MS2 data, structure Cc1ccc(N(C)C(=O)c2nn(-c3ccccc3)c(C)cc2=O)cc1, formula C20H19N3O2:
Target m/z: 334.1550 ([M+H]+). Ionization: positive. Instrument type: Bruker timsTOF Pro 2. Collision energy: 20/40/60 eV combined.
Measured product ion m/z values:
m/z|int|label
334.1551|100|C20H20N3O2+
231.0773|3|
213.0668|27|C12H9N2O2+
185.0719|98|C11H9N2O+
175.0876|3|
157.0761|2|C10H9N2+
156.0687|4|C10H8N2+
155.0612|3|C10H7N2+
142.0535|38|C9H6N2+
130.0659|8|C9H8N+
116.0501|10|C8H6N+
115.0424|4|C8H5N+
103.0548|3|C8H7+
89.0390|6|C7H5+
77.0388|2|C6H5+
